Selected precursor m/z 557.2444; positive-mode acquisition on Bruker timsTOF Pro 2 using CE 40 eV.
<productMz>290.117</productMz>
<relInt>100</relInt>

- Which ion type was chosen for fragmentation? [2M+Na]+
- Calc. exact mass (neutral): 267.1271
- Formula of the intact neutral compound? C14H18FNO3
- Double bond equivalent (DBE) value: 6
